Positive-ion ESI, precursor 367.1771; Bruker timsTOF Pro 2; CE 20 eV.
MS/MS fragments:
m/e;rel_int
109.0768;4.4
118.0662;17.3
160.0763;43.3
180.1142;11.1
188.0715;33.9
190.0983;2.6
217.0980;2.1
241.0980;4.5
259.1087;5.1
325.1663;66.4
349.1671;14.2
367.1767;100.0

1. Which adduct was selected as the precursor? [M+H]+
2. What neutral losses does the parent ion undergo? H2O (water) to 349.1671; C2H2O (ketene) to 325.1663
3. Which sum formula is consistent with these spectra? C20H22N4O3
4. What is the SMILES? CC(=O)N1c2ccccc2CC1C(=O)NCCC(=O)NCc1cccnc1
5. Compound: 3-{[(2S)-1-acetyl-2,3-dihydro-1H-indol-2-yl]formamido}-N-[(pyridin-3-yl)methyl]propanamide
